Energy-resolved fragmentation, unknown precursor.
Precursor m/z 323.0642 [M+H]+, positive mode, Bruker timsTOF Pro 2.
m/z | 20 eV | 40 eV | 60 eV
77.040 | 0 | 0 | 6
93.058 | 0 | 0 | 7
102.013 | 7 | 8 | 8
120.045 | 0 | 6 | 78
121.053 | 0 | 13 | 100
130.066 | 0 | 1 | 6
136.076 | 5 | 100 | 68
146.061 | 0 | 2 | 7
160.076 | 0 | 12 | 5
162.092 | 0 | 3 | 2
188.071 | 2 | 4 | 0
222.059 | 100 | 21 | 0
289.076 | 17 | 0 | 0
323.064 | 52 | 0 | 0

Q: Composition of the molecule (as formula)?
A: C13H14N4O2S2
Q: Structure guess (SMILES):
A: COc1ccccc1N1CCC(Sc2nnc(N)s2)C1=O
